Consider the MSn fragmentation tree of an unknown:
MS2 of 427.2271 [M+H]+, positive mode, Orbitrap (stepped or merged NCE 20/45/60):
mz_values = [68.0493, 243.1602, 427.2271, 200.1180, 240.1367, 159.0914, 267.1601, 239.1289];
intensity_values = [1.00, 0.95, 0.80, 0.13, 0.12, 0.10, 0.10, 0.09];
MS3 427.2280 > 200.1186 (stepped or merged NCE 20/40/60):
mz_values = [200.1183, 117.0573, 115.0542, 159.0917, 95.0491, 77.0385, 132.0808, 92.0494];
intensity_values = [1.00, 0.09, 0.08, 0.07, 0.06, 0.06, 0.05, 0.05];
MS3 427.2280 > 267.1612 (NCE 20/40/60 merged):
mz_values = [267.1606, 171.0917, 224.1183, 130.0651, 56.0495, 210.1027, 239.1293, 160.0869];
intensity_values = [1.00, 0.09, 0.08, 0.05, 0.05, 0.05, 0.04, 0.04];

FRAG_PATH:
C22H31N6OS+ -(C10H17N3OS)-> C12H14N3+
C22H31N6OS+ -(C6H12N2OS)-> C16H19N4+
{"formula": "C22H30N6OS", "smiles": "Cc1cc(N2CCN(C3CNC(C(=O)N4CCSC4)C3)CC2)n(-c2ccccc2)n1", "name": "Teneligliptin"}
